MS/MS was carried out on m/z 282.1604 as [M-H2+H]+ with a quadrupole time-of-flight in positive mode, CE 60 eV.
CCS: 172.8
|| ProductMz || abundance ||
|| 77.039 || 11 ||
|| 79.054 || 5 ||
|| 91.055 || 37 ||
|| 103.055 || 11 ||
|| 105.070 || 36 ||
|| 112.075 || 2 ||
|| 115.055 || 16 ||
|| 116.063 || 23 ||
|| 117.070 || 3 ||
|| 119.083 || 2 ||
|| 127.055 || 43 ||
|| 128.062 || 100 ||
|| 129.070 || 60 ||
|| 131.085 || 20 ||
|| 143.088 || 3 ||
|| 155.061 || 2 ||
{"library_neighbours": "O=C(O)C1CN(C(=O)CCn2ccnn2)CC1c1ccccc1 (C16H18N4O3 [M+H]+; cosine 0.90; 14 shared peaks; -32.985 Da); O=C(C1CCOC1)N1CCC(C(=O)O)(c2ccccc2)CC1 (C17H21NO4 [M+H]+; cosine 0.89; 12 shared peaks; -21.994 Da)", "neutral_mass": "283.1685", "candidate_formulas": "C17H21N3O (+1.1 ppm), C9H25N5O3S (+3.4 ppm), C13H27ClFNO2 (-9.4 ppm); 15 CHNOPSFCl formulas within 10 ppm", "formula": "C17H21N3O", "fragments": "131.085 C10H11+, 129.070 C10H9+, 128.062 C10H8+, 127.055 C10H7+, 116.063 C9H8+, 115.055 C9H7+, 105.070 C8H9+, 91.055 C7H7+", "smiles": "CCc1n[nH]c(NC(=O)C2CCc3ccccc3C2)c1C"}
